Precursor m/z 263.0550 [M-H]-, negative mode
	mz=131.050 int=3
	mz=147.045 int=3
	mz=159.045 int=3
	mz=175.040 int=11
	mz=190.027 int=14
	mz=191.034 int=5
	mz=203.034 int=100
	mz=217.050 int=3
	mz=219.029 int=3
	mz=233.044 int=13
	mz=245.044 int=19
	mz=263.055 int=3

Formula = C13H12O6
Fragments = 245.044 C13H9O5-, 233.044 C12H9O5-, 217.050 C12H9O4-, 203.034 C11H7O4-, 191.034 C10H7O4-, 190.027 C10H6O4-, 175.040 C10H7O3-, 131.050 C9H7O-
Class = Benzopyrans / 1-benzopyrans
Np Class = Polyketides > Chromanes > Chromones
Smiles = CC1(O)Cc2oc3cc(O)c(O)cc3c(=O)c2CO1
Name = Penialidin F
Reported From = Penicillium simplicissimum, Penicillium janthinellum, Penicillium ianthinellum
Instrument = Orbitrap ID-X
Collision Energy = NCE 45
